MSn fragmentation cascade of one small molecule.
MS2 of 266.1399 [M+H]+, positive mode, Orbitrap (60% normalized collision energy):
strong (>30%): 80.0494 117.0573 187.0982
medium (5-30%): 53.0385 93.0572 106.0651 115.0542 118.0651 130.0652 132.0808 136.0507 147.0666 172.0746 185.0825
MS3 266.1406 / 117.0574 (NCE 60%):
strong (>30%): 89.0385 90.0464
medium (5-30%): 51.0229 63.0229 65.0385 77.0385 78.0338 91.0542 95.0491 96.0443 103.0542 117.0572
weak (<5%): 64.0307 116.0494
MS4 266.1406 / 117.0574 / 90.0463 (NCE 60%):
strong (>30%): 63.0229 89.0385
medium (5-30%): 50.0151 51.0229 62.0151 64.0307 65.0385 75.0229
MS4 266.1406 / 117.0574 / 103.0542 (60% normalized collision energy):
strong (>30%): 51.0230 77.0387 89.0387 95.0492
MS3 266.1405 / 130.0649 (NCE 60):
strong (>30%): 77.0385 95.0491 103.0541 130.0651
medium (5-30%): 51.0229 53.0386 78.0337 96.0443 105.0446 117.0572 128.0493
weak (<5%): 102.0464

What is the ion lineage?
C15H16N5+, minus C7H9N4 gives C8H7N+, minus CHN gives C7H6+
C15H16N5+, minus C7H9N4 gives C8H7N+, minus N gives C8H7+
C15H16N5+, minus C6H8N4 gives C9H8N+
Neutral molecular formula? C15H15N5. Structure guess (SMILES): Cc1cc(C#N)nc(N2CCCC2c2cccnc2)n1.
